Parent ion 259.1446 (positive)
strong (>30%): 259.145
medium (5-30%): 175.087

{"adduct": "[M+H]+", "neutral_mass": "258.1368", "candidate_formulas": "C8H18N8S (-0.7 ppm), C7H20ClFN6O (+0.8 ppm), C15H18N2O2 (+1.9 ppm), C12H19FN2O3 (-2.5 ppm), C12H22ClF3 (+4.3 ppm); 8 CHNOPSFCl formulas within 5 ppm", "formula": "C15H18N2O2", "groups": "benzene ring", "smiles": "o1c(N2CCOCC3(CC3)C2)nc2cccc(C)c12", "name": "8-(7-methyl-1,3-benzoxazol-2-yl)-5-oxa-8-azaspiro[2.6]nonane", "instrument": "Orbitrap ID-X", "collision_energy": "NCE 20%"}
